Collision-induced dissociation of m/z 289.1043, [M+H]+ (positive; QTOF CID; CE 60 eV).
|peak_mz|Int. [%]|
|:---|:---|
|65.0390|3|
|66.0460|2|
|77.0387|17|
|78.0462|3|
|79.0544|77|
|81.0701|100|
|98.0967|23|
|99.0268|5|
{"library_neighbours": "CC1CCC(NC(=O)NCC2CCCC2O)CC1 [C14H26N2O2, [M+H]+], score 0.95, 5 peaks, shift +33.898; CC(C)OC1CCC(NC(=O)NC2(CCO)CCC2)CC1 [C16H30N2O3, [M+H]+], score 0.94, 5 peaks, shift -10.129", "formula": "C12H20N2O2S2", "fragments": "99.0268 C5H7S+, 98.0967 C6H12N+, 81.0701 C6H9+, 79.0544 C6H7+, 77.0387 C6H5+", "groups": "primary amine, sulfonamide, thiophene", "smiles": "O=S(=O)(NC1(CN)CCCC1)c1ccc(CC)s1"}
